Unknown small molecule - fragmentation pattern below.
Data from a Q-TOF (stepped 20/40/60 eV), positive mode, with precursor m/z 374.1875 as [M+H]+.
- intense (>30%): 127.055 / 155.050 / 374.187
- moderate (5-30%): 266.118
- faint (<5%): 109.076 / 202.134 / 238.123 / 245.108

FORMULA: C23H23N3O2
SMILES: Cc1ccc(NC(=O)C2CCCN(C(=O)c3ccc4ccccc4c3)C2)nc1
